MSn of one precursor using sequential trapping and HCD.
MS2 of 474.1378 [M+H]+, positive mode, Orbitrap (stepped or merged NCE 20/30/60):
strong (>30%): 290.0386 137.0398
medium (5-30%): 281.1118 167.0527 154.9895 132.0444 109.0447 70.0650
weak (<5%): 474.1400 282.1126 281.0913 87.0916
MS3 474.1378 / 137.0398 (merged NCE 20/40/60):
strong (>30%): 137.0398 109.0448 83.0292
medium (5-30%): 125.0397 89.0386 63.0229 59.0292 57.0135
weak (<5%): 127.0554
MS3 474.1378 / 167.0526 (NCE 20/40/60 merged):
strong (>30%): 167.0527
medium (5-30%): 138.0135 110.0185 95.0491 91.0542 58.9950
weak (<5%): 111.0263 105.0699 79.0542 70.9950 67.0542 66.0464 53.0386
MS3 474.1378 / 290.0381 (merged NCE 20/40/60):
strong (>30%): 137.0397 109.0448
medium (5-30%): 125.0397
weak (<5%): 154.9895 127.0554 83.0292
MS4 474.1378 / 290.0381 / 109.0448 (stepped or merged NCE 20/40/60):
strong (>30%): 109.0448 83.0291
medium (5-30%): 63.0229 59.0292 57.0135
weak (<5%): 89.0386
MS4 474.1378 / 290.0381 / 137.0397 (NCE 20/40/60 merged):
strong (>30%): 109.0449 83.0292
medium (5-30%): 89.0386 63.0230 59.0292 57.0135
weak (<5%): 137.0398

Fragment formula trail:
C27H22ClFN3O2+, minus C19H16ClN3O gives C8H6FO+
C27H22ClFN3O2+, minus C12H12N2 gives C15H10ClFNO2+, minus C8H4ClNO2 gives C7H6F+
C27H22ClFN3O2+, minus C12H12N2 gives C15H10ClFNO2+, minus C7H4ClNO gives C8H6FO+
Question: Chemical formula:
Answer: C27H21ClFN3O2
Question: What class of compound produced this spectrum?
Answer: Benzenoids > Benzene and substituted derivatives > Anilides
Question: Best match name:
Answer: Lixivaptan
Question: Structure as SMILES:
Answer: c1c(F)ccc(C)c1C(=O)Nc1ccc(C(=O)N2Cc3cccn3Cc3ccccc32)c(Cl)c1
